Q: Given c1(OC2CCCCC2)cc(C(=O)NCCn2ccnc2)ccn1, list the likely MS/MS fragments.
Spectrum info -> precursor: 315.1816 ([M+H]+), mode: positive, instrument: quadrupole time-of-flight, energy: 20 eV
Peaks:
M/Z,norm. int.
247.1447,100
165.0664,69
315.1821,37
69.0451,4
233.1036,4
Collision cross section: 190.8
